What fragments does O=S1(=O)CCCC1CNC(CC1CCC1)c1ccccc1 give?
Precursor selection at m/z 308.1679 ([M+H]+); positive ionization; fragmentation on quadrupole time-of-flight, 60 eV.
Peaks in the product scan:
**abundant [above 30% of base peak]** 91.0550 [C7H7+]
**less abundant [5-30%]** 65.0389 [C5H5+]	115.0552 [C9H7+]	117.0705 [C9H9+]
**low abundance [below 5%]** 67.0549 [C5H7+]	79.0547 [C6H7+]	81.0704 [C6H9+]
CCS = 174.7
